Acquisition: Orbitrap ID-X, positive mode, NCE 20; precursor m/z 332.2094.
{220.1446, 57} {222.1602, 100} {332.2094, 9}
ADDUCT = [M+H]+
CANDIDATE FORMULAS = C12H28F3N5S (+1.1 ppm), C16H30ClN3O2 (-1.6 ppm), C11H27F2N5O4 (-3.0 ppm), C9H27ClFN9O (+3.1 ppm), C17H25N5O2 (+3.9 ppm); 7 CHNOPSFCl formulas within 5 ppm
FORMULA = C17H25N5O2
RDBE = 8
GROUPS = tertiary amine, piperidine, pyrimidine
SMILES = Cc1cnc(OCC2CCCN(Cc3nc(C(C)C)no3)C2)nc1
